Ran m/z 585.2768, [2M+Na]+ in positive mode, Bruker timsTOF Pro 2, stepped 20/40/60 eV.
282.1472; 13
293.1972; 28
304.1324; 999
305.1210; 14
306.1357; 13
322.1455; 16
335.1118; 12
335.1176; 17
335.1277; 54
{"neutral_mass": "281.1427", "formula": "C15H20FNO3", "rdbe": "6"}
